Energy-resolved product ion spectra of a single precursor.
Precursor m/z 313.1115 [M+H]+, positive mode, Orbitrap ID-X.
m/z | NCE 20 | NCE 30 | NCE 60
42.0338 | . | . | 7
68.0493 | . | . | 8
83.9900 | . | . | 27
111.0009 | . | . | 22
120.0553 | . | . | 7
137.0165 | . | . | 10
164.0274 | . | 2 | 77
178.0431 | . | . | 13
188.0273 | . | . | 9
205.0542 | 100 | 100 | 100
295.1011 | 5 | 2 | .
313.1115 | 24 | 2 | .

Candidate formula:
C16H16N4OS
Annotated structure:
COc1ccc(Sc2nccnc2-n2nc(C)cc2C)cc1
